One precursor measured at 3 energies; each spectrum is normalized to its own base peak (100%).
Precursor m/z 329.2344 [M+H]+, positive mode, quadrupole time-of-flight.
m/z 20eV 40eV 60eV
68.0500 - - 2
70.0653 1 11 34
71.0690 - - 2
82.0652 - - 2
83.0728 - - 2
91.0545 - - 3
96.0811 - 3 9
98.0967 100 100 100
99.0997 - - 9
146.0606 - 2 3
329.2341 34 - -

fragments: 98.0967 C6H12N+; 70.0653 C4H8N+
formula: C19H28N4O
smiles: COc1ccc(CN2CCN(C3CCCN(C)C3)CC2)cc1C#N
